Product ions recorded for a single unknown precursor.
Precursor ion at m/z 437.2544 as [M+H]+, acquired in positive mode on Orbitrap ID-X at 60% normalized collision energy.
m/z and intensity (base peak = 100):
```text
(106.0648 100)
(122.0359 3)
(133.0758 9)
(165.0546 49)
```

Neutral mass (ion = [M+H]+): 437.2544 - 1.0073 = 436.2471 Da.
42 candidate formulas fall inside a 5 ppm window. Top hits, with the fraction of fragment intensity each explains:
C15H30F2N10O3 +0.2 ppm, 100%
C25H32N4O3 -0.7 ppm, 100%
C20H33ClN8O +1.2 ppm, 100%
Tie-break: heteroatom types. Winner C25H32N4O3 (-0.7 ppm, RDBE 12); runner-up C15H30F2N10O3 needs more element kinds.
Proposed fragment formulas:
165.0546 C9H9O3+, loss of C16H24N4
133.0758 C8H9N2+, loss of C17H24N2O3
106.0648 C7H8N+, loss of C18H25N3O3
The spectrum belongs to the C25H32N4O3 compound COc1cccc(C(=O)N2CCC3(C2)NCc2ccccc2N=C3NC(C)(C)C)c1OC.
